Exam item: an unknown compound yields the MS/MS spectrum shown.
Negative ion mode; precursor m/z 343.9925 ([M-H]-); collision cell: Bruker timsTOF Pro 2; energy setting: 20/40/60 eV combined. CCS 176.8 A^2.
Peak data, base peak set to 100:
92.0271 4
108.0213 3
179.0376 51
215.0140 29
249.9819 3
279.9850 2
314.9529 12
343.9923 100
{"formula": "C14H13Cl2NO3S", "smiles": "CCOc1ccc(S(=O)(=O)Nc2cc(Cl)ccc2Cl)cc1"}
